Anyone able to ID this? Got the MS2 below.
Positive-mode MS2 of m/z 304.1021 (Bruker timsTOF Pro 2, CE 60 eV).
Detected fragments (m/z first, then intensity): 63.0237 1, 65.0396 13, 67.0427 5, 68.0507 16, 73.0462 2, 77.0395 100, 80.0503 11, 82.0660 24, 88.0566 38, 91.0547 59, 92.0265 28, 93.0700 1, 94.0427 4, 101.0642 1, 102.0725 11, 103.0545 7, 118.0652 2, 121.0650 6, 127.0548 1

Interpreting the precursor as [M+H]+ gives M = 304.1021 - 1.0073, i.e. 303.0948 Da.
For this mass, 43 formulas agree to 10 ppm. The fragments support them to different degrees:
C11H12F3N5O2 +1.7 ppm, 100%
C14H14FN5S -1.9 ppm, 100%
C13H18FNO4S +2.5 ppm, 100%
Candidates C13H18FNO4S and C11H12F3N5O2 share identical fragment coverage; final call C13H18FNO4S (+2.5 ppm, RDBE 5).
Major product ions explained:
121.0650 C8H9O+, loss of C5H10FNO3S
103.0545 C8H7+, loss of C5H12FNO4S
102.0725 C5H9FN+, loss of C8H10O4S
91.0547 C7H7+, loss of C6H12FNO4S
88.0566 C4H7FN+, loss of C9H12O4S
82.0660 C5H8N+, loss of C8H11FO4S
68.0507 C4H6N+, loss of C9H13FO4S
Cleaved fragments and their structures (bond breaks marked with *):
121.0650 *c1cccc(OCC)c1
102.0725 *CC1CC(F)CN1*
88.0566 *C1CC(F)CN1*
What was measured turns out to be c1(OCC)cccc(S(=O)(=O)N2CC(F)CC2CO)c1, i.e. C13H18FNO4S.
